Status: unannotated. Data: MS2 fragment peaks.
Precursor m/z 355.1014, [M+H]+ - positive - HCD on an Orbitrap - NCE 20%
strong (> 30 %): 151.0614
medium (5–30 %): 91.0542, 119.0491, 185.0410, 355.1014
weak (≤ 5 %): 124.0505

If [M+H]+ is correct, the neutral compound is 355.1014 - 1.0073 = 354.0941 Da.
Elemental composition C15H13F3N4O3 (+0.4 ppm, RDBE 10), picked from 59 formulas within 5 ppm.
Product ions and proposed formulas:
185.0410 C9H7F2O2+, loss of C6H7FN4O
151.0614 C6H7N4O+, loss of C9H7F3O2
119.0491 C8H7O+, loss of C7H7F3N4O2
91.0542 C7H7+, loss of C8H7F3N4O3; benzyl/tropylium
These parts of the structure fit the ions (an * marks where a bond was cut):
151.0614 *Nc1ncnc2onc(C)c12
119.0491 *c1ccccc1C(*)CO
This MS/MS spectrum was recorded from Cc1noc2ncnc(NC(CO)c3ccccc3OC(F)(F)F)c12, which has the formula C15H13F3N4O3.
